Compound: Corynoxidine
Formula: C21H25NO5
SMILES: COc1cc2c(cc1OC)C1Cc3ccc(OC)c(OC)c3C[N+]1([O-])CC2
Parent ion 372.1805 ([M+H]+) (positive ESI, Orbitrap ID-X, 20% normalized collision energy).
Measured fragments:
164.0829  2
181.0856  3
192.1016  2
208.0965  2
324.1590  2
354.1696  12
355.1772  4
372.1801  100
